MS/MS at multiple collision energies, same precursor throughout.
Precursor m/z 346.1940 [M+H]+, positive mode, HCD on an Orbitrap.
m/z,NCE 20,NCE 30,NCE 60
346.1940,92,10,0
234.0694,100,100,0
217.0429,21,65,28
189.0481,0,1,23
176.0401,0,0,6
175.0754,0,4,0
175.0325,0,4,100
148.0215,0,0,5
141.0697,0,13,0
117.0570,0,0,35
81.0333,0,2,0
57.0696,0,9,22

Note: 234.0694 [C11H12N3OS+] is the top peak at low CE, replaced by 175.0325 [C9H7N2S+] once the energy is high.
fragments	234.0694 C11H12N3OS+, 217.0429 C11H9N2OS+, 189.0481 C10H9N2S+, 175.0325 C9H7N2S+, 57.0696 C4H9+
formula	C19H27N3OS
smiles	CC(C)(C)CC(C)(C)NC(=O)CSc1ncc(-c2ccccc2)[nH]1
